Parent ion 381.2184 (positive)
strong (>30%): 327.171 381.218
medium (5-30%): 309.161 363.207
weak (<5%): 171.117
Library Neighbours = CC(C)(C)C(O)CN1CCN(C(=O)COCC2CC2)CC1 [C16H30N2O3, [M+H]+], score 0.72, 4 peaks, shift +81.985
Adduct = [M+H]+
Neutral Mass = 380.2100
Formula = C23H28N2O3
Fragments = 363.207 C23H27N2O2+, 327.171 C19H23N2O3+, 309.161 C19H21N2O2+, 171.117 C13H15+
Rdbe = 11
Groups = amide; alcohol; benzene ring; pyridine; piperidine
Smiles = Cc1ccc(CC2(O)CCN(C(=O)c3ccnc(OC4CCC4)c3)CC2)cc1
Instrument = Bruker timsTOF Pro 2
Collision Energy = 20 eV
Ccs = 204.7
